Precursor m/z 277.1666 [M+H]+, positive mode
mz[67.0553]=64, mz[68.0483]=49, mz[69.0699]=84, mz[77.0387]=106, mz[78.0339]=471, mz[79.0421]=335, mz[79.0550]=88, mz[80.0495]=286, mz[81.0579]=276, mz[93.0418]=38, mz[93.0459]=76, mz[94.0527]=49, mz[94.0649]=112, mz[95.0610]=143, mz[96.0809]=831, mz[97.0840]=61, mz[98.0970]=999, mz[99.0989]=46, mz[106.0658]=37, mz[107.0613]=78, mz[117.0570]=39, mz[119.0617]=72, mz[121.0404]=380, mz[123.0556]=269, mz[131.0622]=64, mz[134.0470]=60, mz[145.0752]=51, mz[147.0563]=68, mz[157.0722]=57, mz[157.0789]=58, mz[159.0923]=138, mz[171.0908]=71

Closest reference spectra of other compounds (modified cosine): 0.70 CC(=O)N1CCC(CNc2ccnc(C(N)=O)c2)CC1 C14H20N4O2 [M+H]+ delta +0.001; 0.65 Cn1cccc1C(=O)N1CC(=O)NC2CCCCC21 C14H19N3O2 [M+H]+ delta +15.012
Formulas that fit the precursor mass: C11H21FN4O3 (-1.6 ppm), C14H20N4O2 (+2.5 ppm), C12H25N2O3P (-3.5 ppm), C14H28OS2 (+4.2 ppm), C9H21ClN8 (+5.6 ppm); 9 CHNOPSFCl formulas within 10 ppm
Best-fit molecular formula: C14H20N4O2
Identify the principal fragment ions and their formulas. 121.0404 C6H5N2O+, 98.0970 C6H12N+, 96.0809 C6H10N+, 79.0421 C5H5N+, 78.0339 C5H4N+
Which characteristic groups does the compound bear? amide; pyridine; piperidine
Structure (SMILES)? CC(=O)N1CCC(CNc2ccncc2C(N)=O)CC1
Instrument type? Bruker timsTOF Pro 2
Energy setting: 60 eV
Collision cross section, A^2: 169.1
